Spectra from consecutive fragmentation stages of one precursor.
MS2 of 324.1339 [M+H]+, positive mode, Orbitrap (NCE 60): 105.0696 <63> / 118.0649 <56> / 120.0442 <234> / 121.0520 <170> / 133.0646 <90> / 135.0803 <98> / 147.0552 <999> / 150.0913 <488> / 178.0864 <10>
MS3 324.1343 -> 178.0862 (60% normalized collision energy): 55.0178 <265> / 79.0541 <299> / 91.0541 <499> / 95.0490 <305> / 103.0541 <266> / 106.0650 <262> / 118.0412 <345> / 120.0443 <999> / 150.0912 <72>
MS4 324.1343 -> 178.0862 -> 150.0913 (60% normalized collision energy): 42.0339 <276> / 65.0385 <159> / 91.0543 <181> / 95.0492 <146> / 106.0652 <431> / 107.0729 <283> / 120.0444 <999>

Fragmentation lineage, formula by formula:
C18H18N3O3+ -(C8H6N2O)-> C10H12NO2+ -(CO)-> C9H12NO+
Which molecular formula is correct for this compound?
C18H17N3O3
Structure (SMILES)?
COc1ccccc1NC(=O)C(C)n1cnc2ccccc2c1=O
